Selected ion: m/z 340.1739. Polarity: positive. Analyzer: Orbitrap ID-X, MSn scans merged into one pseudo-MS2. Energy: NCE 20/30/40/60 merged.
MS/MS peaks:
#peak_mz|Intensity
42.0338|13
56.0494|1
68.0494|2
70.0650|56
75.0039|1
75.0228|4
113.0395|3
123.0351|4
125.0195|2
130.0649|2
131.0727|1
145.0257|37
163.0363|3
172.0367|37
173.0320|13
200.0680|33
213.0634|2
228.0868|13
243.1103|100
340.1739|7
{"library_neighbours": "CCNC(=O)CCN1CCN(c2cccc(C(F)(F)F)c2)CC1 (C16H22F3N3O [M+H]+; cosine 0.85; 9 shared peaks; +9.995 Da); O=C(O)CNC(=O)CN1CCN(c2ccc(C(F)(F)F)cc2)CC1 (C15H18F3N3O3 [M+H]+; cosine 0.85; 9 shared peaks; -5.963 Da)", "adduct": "[M+H]+", "candidate_formulas": "C10H22FN7O5 (-0.1 ppm), C16H20F3N5 (-1.3 ppm), C13H29N3O3S2 (+4.7 ppm); 15 CHNOPSFCl formulas within 5 ppm", "formula": "C16H20F3N5", "fragments": "243.1103 C12H14F3N2+; 145.0257 C7H4F3+; 70.0650 C4H8N+", "smiles": "Cc1nnc(CN2CCN(c3cccc(C(F)(F)F)c3)CC2)n1C"}
